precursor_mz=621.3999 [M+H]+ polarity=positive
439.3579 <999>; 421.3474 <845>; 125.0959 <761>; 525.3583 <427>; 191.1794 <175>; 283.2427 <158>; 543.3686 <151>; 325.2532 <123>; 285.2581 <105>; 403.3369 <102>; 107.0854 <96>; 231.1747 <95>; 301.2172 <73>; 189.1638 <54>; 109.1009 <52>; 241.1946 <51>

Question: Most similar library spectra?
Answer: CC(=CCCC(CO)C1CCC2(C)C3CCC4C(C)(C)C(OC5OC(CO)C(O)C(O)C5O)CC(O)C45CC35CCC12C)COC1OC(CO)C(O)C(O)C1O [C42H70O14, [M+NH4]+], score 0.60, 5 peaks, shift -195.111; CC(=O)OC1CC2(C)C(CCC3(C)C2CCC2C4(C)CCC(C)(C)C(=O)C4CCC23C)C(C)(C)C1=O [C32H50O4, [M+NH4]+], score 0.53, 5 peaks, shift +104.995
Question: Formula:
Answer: C35H56O9
Question: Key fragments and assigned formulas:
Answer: 439.3579 C30H47O2+, 421.3474 C30H45O+, 125.0959 C8H13O+
Question: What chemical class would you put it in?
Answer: Triterpenoids
Question: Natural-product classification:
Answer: Terpenoids; Triterpenoids
Question: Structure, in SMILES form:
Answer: C=C(C)C(O)CCC(C)(O)C1(O)CCC2(C)C1C(OC(C)=O)CC1C3(C)CCC(OC(=O)CC(=O)O)C(C)(C)C3CCC12C
Question: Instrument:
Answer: Orbitrap ID-X
Question: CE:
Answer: 15% (normalized)
